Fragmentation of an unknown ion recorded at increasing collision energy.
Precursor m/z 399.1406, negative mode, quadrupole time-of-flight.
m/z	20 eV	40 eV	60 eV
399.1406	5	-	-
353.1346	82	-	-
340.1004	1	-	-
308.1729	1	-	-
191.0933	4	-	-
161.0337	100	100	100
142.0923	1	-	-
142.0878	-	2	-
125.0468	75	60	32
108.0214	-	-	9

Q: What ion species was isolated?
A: [M+HCOO]-
Q: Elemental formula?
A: C15H17F3N6O
Q: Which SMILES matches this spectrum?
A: NC(=O)c1ncn(C2CCN(c3ccnc(C(F)(F)F)c3)CC2)c1N
Q: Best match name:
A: 5-amino-1-{1-[2-(trifluoromethyl)pyridin-4-yl]piperidin-4-yl}-1H-imidazole-4-carboxamide
